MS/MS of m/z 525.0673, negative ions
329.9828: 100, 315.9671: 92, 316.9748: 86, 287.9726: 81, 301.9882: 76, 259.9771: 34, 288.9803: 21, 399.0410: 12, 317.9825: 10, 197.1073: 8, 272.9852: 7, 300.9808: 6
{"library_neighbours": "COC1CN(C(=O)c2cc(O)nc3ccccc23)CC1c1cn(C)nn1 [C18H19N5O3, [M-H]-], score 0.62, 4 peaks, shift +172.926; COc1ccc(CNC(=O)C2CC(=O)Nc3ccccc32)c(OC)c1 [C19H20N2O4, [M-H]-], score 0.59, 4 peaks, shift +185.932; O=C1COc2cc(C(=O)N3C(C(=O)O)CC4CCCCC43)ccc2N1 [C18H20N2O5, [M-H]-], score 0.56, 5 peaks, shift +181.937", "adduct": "[M+Cl]-", "neutral_mass": "490.0975", "candidate_formulas": "C26H22ClF3O2S (-0.4 ppm), C14H24Cl2N6O9 (-0.6 ppm), C23H21Cl2FN4O3 (+0.9 ppm), C19H19ClF4N6OS (+2.7 ppm), C25H28ClO2PS2 (+4.5 ppm); 258 CHNOPSFCl formulas within 5 ppm", "formula": "C23H21Cl2FN4O3", "class": "Diazanaphthalenes / Benzodiazines", "smiles": "C=CC(=O)N1CCC(Oc2cc3c(Nc4ccc(Cl)c(Cl)c4F)ncnc3cc2OC)CC1", "name": "Poziotinib", "instrument": "Orbitrap ID-X", "collision_energy": "NCE 60"}
